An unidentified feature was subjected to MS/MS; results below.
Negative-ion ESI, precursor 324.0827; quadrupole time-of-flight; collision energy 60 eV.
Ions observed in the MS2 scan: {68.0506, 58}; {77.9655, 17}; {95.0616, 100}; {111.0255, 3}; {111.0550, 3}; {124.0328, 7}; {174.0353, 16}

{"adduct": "[M-H]-", "formula": "C14H16FN3O3S", "smiles": "Cc1cnn(C)c1S(=O)(=O)NC1c2ccc(F)cc2OC1C"}
